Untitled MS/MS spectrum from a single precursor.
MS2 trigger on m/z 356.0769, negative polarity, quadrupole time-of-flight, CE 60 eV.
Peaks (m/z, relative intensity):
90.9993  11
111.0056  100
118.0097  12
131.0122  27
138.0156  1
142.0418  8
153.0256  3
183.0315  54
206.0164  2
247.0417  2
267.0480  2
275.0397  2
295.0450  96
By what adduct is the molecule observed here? [M-H]-. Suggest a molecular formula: C17H10F3N5O. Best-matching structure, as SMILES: c1(C(=O)Nc2nc(C)nn2-c2ccc(C#N)cc2)c(F)cc(F)cc1F. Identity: N-[1-(4-cyanophenyl)-3-methyl-1H-1,2,4-triazol-5-yl]-2,4,6-trifluorobenzamide.
